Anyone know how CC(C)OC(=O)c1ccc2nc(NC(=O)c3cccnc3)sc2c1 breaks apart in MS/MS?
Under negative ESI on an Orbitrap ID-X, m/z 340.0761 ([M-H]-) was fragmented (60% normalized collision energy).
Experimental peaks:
> 30 %: [57.975, 192.000 [C8H4N2O2S-], 227.029, 254.040 [C13H8N3OS-], 298.030 [C14H8N3O3S-]]
5–30 %: [41.998 [CNO-], 148.010 [C7H4N2S-], 150.002 [C7H4NOS-], 226.021, 253.032]
≤ 5 %: [135.002, 193.992, 211.034, 229.008 [C11H5N2O2S-]]
